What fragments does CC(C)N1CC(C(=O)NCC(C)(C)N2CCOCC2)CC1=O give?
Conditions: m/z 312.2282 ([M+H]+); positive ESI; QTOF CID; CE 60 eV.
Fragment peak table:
LARGE, 30-100%: m/z 84.0455 [C4H6NO+]	88.0770 [C4H10NO+]	72.0824 [C4H10N+]	100.0404 [C4H6NO2+]
MEDIUM, 5-30%: m/z 126.0919 [C7H12NO+]	154.0870 [C8H12NO2+]	70.0666 [C4H8N+]	112.0401 [C5H6NO2+]	108.0826 [C7H10N+]	72.0469 [C3H6NO+]	82.0295 [C4H4NO+]
SMALL, 0-5%: m/z 73.0659 [C4H9O+]	94.0297 [C5H4NO+]	94.0656 [C6H8N+]	109.0656 [C7H9O+]	98.0975 [C6H12N+]	142.1237 [C8H16NO+]	84.0817 [C5H10N+]	86.0620 [C4H8NO+]	96.0446 [C5H6NO+]
CCS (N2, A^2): 174.8
